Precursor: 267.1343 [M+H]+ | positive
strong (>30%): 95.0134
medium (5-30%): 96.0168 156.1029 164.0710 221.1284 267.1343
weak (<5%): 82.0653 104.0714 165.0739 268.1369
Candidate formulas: C13H24ClFS (-0.4 ppm), C13H18N2O4 (+1.4 ppm), C14H14N6 (-3.6 ppm), C16H17F3 (-4.6 ppm); 16 CHNOPSFCl formulas within 10 ppm. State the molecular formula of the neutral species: C13H18N2O4. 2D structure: CCN(CC(=O)O)C1CC(NC(=O)c2ccoc2)C1. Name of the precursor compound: 2-{ethyl[3-(furan-3-amido)cyclobutyl]amino}acetic acid. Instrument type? Bruker timsTOF Pro 2. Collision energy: stepped 20/40/60 eV. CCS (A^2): 158.6.
